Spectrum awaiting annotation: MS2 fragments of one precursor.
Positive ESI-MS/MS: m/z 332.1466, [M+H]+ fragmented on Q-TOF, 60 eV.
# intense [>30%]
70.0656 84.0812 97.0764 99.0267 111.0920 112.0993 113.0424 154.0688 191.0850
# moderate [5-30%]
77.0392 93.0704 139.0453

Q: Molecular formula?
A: C14H25N3O2S2
Q: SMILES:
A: CC1CN(Cc2nc(C(C)(C)C)cs2)CCN1S(C)(=O)=O
